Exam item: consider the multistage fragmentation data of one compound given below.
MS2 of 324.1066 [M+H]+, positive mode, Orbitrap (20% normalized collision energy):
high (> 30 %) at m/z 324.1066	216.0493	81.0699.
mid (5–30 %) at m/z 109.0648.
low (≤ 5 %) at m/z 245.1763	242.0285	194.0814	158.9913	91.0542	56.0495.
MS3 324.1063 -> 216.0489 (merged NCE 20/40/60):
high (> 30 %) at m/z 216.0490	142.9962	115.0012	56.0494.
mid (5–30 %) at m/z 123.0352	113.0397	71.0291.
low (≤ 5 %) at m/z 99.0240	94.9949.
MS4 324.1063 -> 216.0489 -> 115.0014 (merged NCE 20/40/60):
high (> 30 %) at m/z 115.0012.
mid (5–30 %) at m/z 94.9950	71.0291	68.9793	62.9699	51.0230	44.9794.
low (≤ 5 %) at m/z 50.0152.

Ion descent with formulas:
C16H19FNO3S+ -(C7H8O)-> C9H11FNO2S+ -(C4H7NO2)-> C5H4FS+
Q: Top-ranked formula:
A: C16H18FNO3S
Q: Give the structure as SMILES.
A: O=C(C1CC=CCC1)N1CC(S(=O)(=O)c2ccc(F)cc2)C1
